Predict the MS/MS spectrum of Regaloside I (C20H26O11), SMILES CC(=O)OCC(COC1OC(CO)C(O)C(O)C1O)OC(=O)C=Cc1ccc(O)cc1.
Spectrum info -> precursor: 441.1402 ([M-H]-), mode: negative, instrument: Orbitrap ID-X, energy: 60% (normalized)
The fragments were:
<145.029, 100> <C9H5O2-> / <119.050, 39> <C8H7O-> / <59.013, 25> <C2H3O2-> / <163.039, 21> <C9H7O3-> / <117.034, 17> <C8H5O-> / <118.042, 2> <C8H6O-> / <71.013, 2> <C3H3O2->
